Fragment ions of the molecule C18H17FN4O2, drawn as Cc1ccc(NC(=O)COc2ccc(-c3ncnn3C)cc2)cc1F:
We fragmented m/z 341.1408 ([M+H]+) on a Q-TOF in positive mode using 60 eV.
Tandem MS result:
+++ [>30%] at m/z 146.072 147.080 176.083.
++ [5-30%] at m/z 92.050 109.046 [C7H6F+] 120.045 120.058 188.083.
CCS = 190.7
